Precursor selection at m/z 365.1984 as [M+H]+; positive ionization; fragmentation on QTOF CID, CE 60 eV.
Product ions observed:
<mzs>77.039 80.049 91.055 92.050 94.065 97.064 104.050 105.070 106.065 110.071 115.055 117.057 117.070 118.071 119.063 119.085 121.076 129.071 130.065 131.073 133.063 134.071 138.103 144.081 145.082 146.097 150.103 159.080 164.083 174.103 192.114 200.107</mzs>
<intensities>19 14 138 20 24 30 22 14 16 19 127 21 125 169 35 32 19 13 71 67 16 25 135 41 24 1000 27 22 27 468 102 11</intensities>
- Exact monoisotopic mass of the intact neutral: 364.1899
- Elemental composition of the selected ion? C21H25N4O2+
- Formula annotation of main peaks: 192.114 C10H14N3O+, 174.103 C10H12N3+, 146.097 C10H12N+, 138.103 C7H12N3+, 130.065 C9H8N+, 117.070 C9H9+, 115.055 C9H7+, 91.055 C7H7+
- The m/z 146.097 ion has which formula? C10H12N+
- If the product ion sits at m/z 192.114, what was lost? C11H11NO
- Notable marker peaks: 91.055 = benzyl/tropylium
- Which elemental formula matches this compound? C21H24N4O2
- Degrees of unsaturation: 12
- Functional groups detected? amide; lactam; benzene ring; pyrazole
- Proposed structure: Cc1c(C2CC2)n[nH]c1NC(=O)C1CC(=O)N(c2ccc3c(c2)CCC3)C1
